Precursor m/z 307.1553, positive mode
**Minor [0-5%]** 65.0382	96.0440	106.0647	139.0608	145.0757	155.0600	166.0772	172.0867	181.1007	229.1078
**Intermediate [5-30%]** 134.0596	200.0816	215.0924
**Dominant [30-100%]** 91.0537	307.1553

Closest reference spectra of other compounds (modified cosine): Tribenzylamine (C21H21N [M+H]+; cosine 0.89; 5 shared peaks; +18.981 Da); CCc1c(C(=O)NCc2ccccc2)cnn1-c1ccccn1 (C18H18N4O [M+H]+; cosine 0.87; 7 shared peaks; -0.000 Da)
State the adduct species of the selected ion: [M+H]+
Monoisotopic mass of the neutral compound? 306.1481
Elemental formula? C18H18N4O
Name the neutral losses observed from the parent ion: C7H8 (toluene) to 215.0924
SMILES: Nc1cc(=O)nc(N(Cc2ccccc2)Cc2ccccc2)[nH]1
Which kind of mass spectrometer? Orbitrap ID-X
CE: NCE 20/30/60 merged
